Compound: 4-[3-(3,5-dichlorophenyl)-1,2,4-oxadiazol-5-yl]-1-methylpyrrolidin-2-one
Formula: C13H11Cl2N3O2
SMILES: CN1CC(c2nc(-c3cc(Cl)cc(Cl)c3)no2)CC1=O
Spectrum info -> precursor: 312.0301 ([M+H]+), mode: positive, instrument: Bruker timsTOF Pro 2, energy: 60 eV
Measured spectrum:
172.9675,7.5; 144.9616,33.7; 125.0032,5.5; 108.9851,17.3; 98.0610,100.0; 84.0451,3.5; 80.0503,9.1; 70.0657,12.0
CCS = 178.9
